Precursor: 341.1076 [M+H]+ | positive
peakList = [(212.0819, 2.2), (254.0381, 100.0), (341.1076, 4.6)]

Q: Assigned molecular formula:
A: C17H16N4O2S
Q: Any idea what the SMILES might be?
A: CCCC(=O)NC(=S)Nc1cccc(-c2nc3ncccc3o2)c1
Q: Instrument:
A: Orbitrap ID-X
Q: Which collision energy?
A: NCE 20%
